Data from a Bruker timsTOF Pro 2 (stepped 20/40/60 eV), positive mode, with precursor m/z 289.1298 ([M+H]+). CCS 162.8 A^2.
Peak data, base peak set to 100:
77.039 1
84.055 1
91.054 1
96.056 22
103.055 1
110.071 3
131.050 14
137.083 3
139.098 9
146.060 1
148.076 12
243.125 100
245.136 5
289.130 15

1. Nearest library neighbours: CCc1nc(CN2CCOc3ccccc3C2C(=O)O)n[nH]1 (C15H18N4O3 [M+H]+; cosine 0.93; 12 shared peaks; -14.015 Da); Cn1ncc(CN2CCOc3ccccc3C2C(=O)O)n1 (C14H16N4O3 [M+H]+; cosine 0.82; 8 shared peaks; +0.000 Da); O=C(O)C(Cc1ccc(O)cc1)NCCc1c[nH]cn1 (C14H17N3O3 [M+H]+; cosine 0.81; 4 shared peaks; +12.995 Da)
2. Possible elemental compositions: C13H24Cl2F2 (+0.7 ppm), C14H16N4O3 (+1.0 ppm), C14H24O2S2 (+2.6 ppm), C11H22F2O4S (+6.4 ppm), C9H22FN2O5P (-8.7 ppm); 29 CHNOPSFCl formulas within 10 ppm
3. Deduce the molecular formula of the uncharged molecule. C14H16N4O3
4. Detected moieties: carboxylic acid; tertiary amine; benzene ring
5. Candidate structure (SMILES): Cc1n[nH]c(CN2CCOc3ccccc3C2C(=O)O)n1
